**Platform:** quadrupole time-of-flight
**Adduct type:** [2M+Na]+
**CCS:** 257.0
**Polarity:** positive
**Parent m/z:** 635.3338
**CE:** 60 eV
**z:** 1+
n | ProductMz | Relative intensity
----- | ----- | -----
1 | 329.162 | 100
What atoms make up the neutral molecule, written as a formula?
C20H22N2O
Ion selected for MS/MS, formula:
C40H44N4NaO2+
